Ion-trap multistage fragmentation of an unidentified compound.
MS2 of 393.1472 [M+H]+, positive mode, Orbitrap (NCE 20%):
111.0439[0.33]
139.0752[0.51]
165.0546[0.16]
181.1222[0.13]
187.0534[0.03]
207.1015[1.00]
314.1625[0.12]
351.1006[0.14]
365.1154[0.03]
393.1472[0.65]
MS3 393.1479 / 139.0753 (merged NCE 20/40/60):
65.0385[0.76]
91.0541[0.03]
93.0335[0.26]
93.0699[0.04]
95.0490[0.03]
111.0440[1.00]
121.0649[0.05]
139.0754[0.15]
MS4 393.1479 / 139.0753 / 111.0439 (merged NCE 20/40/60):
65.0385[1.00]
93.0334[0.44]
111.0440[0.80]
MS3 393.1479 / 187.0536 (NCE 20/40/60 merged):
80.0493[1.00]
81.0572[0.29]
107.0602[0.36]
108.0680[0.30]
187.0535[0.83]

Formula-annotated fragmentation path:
C19H25N2O5S+, minus C11H14N2O3S gives C8H11O2+, minus C2H4 gives C6H7O2+
C19H25N2O5S+, minus C12H14O3 gives C7H11N2O2S+
Q: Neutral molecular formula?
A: C19H24N2O5S
Q: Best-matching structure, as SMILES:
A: CCCOc1ccc(C(=O)Nc2cccc(NS(C)(=O)=O)c2)cc1OCC
